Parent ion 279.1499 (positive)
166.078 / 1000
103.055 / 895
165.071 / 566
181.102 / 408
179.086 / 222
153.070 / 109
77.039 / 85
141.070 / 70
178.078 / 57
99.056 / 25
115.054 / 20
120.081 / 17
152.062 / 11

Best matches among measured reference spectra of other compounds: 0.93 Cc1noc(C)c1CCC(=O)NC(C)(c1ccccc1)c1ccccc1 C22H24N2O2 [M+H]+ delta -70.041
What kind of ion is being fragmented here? [M+H]+
Formula: C18H18N2O
Neutral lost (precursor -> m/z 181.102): C4H6N2O
Resolved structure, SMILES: C#CCNC(=O)NC(Cc1ccccc1)c1ccccc1
MS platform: Bruker timsTOF Pro 2
CE: 40 eV
CCS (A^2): 163.8
